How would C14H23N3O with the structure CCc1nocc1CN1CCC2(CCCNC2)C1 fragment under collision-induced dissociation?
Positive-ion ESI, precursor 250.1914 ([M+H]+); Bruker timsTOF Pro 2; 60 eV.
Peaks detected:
67.0555:28 C5H7+
77.0392:27 C6H5+
79.0546:24 C6H7+
80.0498:84 C5H6N+
82.0291:100 C4H4NO+
82.0660:56 C5H8N+
83.0861:28 C6H11+
84.0818:23 C5H10N+
94.0655:34 C6H8N+
95.0862:69 C7H11+
96.0812:73 C6H10N+
98.0970:71 C6H12N+
108.0808:31 C7H10N+
110.0968:41 C7H12N+
112.1127:34 C7H14N+
124.1120:36 C8H14N+
Collision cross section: 161.9
